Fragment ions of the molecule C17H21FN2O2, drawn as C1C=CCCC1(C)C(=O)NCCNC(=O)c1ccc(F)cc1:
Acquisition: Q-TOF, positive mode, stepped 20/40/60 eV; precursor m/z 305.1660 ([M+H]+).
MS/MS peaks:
W (≤ 5 %): 112.0762 [C6H10NO+] 140.1076 [C8H14NO+] 165.1397 166.1235 | M (5–30 %): 67.0543 [C5H7+] 93.0700 [C7H9+] 95.0292 [C6H4F+] 123.0245 [C7H4FO+] 165.0831 [C9H10FN2+] 166.0675 [C9H9FNO+] 183.0936 [C9H12FN2O+] 305.1666 [C17H22FN2O2+] | S (> 30 %): 95.0857 [C7H11+]
CCS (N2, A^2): 174.7
